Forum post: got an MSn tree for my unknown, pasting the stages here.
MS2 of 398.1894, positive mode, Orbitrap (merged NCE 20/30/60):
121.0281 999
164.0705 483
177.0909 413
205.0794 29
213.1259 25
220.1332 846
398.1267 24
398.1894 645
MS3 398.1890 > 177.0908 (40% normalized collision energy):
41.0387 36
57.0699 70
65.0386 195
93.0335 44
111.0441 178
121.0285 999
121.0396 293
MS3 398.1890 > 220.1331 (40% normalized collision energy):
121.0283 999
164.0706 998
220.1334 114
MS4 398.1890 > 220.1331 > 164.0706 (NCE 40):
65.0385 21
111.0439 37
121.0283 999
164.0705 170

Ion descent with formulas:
C22H28N3O2S+ -(C11H15N3S)-> C11H13O2+
C22H28N3O2S+ -(C9H10N2S)-> C13H18NO2+ -(C4H8)-> C9H10NO2+
Adduct	[M+H]+
Formula	C22H27N3O2S
Smiles	CCCCOc1ccc(C(=O)NCCn2nc(C)c(-c3ccsc3)c2C)cc1
